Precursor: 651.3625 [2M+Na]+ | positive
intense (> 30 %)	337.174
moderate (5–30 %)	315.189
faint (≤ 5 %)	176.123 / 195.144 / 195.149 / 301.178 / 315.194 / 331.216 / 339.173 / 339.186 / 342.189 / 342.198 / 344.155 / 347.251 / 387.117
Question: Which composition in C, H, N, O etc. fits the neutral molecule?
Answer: C16H22N6O
Question: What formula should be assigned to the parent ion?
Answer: C32H44N12NaO2+
Question: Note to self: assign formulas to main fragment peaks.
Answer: 337.174 C16H22N6NaO+
Question: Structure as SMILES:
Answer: Cc1nn(C)cc1C(=O)N1CCCC1c1ccc(N(C)C)nn1
Question: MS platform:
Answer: Bruker timsTOF Pro 2
Question: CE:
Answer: 20/40/60 eV combined
Question: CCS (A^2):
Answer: 253.3
